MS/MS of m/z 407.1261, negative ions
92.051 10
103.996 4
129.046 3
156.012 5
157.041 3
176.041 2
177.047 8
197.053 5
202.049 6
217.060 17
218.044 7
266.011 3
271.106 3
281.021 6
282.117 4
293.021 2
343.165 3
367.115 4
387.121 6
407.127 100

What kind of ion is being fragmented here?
[M-H]-
Enter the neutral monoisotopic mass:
408.1331
From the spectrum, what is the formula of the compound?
C17H23F3N2O4S
MS2 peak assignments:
387.121 C17H21F2N2O4S-, 367.115 C17H20FN2O4S-, 282.117 C14H20NO3S-, 281.021 C9H8F3N2O3S-, 202.049 C9H7F3NO-, 156.012 C6H6NO2S-, 103.996 C3F2NO-, 92.051 C6H6N-
Which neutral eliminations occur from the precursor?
FH (hydrogen fluoride) to 387.121
Functional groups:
amide, alcohol, sulfonamide, benzene ring, trifluoromethyl
Structure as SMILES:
O=S(=O)(NCC1(C(O)C(C)C)CC1)c1ccc(C(=O)NCC(F)(F)F)cc1
Instrument:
Bruker timsTOF Pro 2
Energy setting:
stepped 20/40/60 eV
CCS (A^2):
195.1
